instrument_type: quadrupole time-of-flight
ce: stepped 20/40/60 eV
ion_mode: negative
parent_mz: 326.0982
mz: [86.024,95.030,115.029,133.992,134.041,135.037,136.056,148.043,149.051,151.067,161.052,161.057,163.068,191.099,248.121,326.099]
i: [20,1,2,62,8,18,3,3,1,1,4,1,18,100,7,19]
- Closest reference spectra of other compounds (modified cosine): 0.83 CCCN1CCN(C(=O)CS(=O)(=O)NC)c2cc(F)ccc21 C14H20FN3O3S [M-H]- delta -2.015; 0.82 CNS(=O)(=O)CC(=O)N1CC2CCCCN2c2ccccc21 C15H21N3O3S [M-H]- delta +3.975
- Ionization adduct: [M-H]-
- So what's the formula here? C14H18FN3O3S
- Neutral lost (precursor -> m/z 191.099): C3H5NO3S
- Elucidated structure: CNS(=O)(=O)CC(=O)N1CCN(C2CC2)c2ccc(F)cc21
- Putative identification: 2-(4-cyclopropyl-7-fluoro-1,2,3,4-tetrahydroquinoxalin-1-yl)-N-methyl-2-oxoethane-1-sulfonamide
